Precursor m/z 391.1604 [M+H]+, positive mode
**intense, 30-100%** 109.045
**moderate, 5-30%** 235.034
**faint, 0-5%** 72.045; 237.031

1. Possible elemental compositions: C13H29Cl2FN6S (-1.1 ppm), C19H23FN4O2S (+1.4 ppm), C22H28ClO2P (+4.0 ppm); 122 CHNOPSFCl formulas within 10 ppm
2. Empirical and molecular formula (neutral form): C19H23FN4O2S
3. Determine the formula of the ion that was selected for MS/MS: C19H24FN4O2S+
4. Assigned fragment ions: 235.034 C11H8FN2OS+, 109.045 C7H6F+
5. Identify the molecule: N4-{3-[(2-fluorophenyl)methyl]-2,3-dihydro-1,3-thiazol-2-ylidene}-N1,N1-dimethylpiperidine-1,4-dicarboxamide
6. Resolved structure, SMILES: CN(C)C(=O)N1CCC(C(=O)N=c2sccn2Cc2ccccc2F)CC1
7. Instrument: Bruker timsTOF Pro 2
8. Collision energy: 40 eV
9. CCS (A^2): 184.1
